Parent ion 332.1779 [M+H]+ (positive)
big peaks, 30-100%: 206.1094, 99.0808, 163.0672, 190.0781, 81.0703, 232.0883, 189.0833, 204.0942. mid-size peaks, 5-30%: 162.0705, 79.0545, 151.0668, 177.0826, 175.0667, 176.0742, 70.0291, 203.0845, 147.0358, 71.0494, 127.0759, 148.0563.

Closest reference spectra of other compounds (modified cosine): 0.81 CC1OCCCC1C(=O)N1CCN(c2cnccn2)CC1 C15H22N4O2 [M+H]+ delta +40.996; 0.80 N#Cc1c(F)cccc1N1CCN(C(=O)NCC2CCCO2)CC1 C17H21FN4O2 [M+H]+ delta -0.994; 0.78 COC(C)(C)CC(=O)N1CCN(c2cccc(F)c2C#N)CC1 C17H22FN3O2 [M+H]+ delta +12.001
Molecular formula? C18H22FN3O2
Product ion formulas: 206.1094 C11H13FN3+, 190.0781 C10H9FN3+, 163.0672 C9H8FN2+, 99.0808 C6H11O+, 81.0703 C6H9+
Suggested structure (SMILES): CC1OCCCC1C(=O)N1CCN(c2cccc(F)c2C#N)CC1
Instrument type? Bruker timsTOF Pro 2
Collision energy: 40 eV
CCS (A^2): 176.0
